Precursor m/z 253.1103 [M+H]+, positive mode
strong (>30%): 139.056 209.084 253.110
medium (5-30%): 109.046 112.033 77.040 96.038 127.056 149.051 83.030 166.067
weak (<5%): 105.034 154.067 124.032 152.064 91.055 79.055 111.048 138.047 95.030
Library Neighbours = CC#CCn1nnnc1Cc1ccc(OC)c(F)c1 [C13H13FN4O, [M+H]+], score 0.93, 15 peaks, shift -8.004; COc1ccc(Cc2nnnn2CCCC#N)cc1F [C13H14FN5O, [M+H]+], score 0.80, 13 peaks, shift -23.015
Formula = C11H13FN4O2
Precursor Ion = C11H14FN4O2+
Fragments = 209.084 C9H10FN4O+; 139.056 C8H8FO+; 127.056 C7H8FO+; 109.046 C7H6F+; 96.038 C6H5F+
Smiles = COc1ccc(Cc2nnnn2CCO)cc1F
Instrument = Bruker timsTOF Pro 2
Collision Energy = stepped 20/40/60 eV
Ccs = 158.7
